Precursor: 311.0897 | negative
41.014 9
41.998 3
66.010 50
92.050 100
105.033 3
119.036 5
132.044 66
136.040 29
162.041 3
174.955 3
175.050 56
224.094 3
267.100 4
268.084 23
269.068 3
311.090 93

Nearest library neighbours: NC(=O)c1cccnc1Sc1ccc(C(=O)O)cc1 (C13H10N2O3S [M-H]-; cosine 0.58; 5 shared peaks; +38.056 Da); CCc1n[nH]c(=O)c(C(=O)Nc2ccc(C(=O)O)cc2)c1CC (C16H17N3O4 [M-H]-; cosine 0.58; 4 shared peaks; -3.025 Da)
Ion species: [M-H]-
So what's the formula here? C14H12N6O3
Write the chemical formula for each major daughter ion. 268.084 C13H10N5O2-, 267.100 C13H11N6O-, 175.050 C7H5N5O-, 136.040 C7H6NO2-, 132.044 C6H4N4-, 119.036 C5H3N4-, 92.050 C6H6N-, 41.998 CNO-
List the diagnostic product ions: 41.998 = cyanate
Which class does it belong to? Organoheterocyclic compounds > Pteridines and derivatives
Output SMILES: Nc1nc(=O)c2nc(CNc3ccc(C(=O)O)cc3)cnc2[nH]1
Proper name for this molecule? 4-[(2-amino-4-hydroxypteridin-6-yl)methylamino]benzoic acid
Which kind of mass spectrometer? Orbitrap ID-X, MSn scans merged into one pseudo-MS2
Which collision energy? NCE 20/40/45/60 merged
